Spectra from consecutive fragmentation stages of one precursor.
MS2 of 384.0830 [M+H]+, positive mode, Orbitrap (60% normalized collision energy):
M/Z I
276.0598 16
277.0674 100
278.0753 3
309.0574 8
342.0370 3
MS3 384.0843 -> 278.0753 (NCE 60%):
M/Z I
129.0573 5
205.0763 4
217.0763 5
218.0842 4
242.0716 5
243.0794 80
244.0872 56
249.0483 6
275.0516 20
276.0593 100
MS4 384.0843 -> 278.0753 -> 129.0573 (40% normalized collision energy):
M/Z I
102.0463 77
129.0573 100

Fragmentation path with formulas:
C19H18N3O2S2+ -(C3H6O2S)-> C16H12N3S+ -(C7H5N2S)-> C9H7N+
Formula	C19H17N3O2S2
Smiles	c1cnc2ccc(S(=O)(=O)C(C)C)cc2c1Nc1ccc2scnc2c1
